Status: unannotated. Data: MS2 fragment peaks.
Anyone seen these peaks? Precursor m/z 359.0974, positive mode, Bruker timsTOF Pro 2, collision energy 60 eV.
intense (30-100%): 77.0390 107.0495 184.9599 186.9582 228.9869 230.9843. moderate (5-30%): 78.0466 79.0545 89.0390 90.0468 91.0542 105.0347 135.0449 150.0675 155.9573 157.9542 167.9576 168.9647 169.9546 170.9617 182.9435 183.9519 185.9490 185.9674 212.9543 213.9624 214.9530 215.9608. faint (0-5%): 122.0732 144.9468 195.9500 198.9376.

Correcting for [M+H]+, the parent compound comes out at 359.0974 - 1.0073 = 358.0901 Da.
Elemental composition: C15H23BrN2O3, +2.6 ppm, RDBE 5.
Which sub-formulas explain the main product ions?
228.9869 C9H10BrO2+, loss of C6H14N2O
212.9543 C8H6BrO2+, loss of C7H18N2O
184.9599 C7H6BrO+, loss of C8H18N2O2
135.0449 C8H7O2+, loss of C7H17BrN2O
107.0495 C7H7O+, loss of C8H17BrN2O2; hydroxybenzyl
79.0545 C6H7+, loss of C9H17BrN2O3
77.0390 C6H5+, loss of C9H19BrN2O3; phenyl
The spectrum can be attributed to [(2-bromo-4,5-dimethoxyphenyl)methyl][(4-methylmorpholin-2-yl)methyl]amine, C15H23BrN2O3, c1(Br)cc(OC)c(OC)cc1CNCC1CN(C)CCO1.
